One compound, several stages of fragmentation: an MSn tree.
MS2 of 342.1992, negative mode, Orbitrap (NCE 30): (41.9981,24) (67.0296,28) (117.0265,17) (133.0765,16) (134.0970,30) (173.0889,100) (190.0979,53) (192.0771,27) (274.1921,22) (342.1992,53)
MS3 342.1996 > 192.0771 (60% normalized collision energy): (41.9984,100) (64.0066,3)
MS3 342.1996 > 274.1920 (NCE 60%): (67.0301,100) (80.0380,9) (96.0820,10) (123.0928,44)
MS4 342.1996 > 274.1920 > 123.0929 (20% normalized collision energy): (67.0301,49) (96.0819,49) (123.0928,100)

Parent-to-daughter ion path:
C17H26F2N3O2- -(CH2F2O)-> C16H24N3O- -(C9H13NO)-> C7H11N2-
Q: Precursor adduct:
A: [M-H]-
Q: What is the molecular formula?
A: C17H27F2N3O2
Q: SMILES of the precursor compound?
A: CC(C)Cn1ncc(C(=O)NCC2(O)CCCCCC2)c1C(F)F
